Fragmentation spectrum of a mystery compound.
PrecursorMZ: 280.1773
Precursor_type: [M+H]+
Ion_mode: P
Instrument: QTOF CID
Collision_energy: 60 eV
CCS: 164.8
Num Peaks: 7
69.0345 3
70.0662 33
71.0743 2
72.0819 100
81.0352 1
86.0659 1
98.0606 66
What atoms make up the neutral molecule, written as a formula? C13H21N5O2. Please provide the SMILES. CN(C)CCn1ccc(NC(=O)CN2CCCC2=O)n1. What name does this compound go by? N-{1-[2-(dimethylamino)ethyl]-1H-pyrazol-3-yl}-2-(2-oxopyrrolidin-1-yl)acetamide.
